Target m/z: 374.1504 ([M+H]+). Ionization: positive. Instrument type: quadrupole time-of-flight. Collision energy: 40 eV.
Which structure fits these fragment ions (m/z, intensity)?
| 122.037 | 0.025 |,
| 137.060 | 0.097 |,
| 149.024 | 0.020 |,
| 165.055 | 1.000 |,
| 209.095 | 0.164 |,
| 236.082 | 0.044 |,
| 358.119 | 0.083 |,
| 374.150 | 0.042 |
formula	C22H19N3O3
precursor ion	C22H20N3O3+
smiles	COc1ccc(C(=O)Nc2c(-c3ccccc3)nc3ccccn23)cc1OC
